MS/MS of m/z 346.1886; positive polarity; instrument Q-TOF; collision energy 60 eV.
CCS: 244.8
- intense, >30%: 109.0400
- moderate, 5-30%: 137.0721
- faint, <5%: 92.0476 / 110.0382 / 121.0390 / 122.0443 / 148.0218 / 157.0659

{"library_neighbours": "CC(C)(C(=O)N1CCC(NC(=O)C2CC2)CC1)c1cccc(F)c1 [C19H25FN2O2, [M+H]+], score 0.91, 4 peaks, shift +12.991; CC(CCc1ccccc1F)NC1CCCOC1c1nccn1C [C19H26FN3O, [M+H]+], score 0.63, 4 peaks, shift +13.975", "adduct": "[M+H]+", "formula": "C17H23N5O3", "fragments": "137.0721 C7H9N2O+; 109.0400 C5H5N2O+", "smiles": "CCn1ncc(C(=O)N2CCC3CCC32c2nnc(COC)o2)c1C"}
